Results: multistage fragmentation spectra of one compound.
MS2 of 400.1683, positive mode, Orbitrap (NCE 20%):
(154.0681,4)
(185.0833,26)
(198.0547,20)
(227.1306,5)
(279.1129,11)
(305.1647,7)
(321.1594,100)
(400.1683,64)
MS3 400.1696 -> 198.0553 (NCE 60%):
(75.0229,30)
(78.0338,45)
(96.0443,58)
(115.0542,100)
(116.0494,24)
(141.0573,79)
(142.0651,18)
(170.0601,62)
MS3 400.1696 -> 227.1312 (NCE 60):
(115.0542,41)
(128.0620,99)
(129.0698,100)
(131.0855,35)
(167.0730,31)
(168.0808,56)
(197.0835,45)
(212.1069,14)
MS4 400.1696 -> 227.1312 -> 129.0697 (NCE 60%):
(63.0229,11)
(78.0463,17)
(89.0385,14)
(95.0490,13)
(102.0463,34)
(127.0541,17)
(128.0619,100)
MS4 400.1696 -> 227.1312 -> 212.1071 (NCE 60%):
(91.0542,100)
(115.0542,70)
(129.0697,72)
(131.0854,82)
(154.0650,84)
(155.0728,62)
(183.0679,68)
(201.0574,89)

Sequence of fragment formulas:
C21H26N3O3S+ -(C9H18N2OS)-> C12H8NO2+
C21H26N3O3S+ -(C6H9N2O2S)-> C15H17NO+ -(CH3)-> C14H14NO+
{"adduct": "[M+H]+", "formula": "C21H25N3O3S", "smiles": "CN=S1(=O)CCCC2(CCCN2C(=O)c2cccc(Oc3ccccn3)c2)C1", "name": "7-(methylimino)-1-[3-(pyridin-2-yloxy)benzoyl]-7lambda6-thia-1-azaspiro[4.5]decan-7-one"}
